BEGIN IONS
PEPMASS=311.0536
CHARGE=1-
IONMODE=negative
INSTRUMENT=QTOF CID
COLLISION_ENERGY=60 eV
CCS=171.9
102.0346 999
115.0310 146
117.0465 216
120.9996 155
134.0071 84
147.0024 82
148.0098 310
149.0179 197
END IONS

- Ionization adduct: [M-H]-
- Candidate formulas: C13H16N2O3S2 (+2.1 ppm), C12H18ClFO4S (+3.3 ppm), C13H8F4N4O (-8.2 ppm); 74 CHNOPSFCl formulas within 10 ppm
- Assigned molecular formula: C13H16N2O3S2
- MS2 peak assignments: 149.0179 C7H5N2S-; 148.0098 C7H4N2S-; 134.0071 C7H4NS-
- Substructures: sulfonamide; benzene ring
- Inferred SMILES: O(CCS(=O)(=O)Nc1nsc2ccccc12)CC1CC1
- What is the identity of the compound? N-(1,2-benzothiazol-3-yl)-2-(cyclopropylmethoxy)ethane-1-sulfonamide
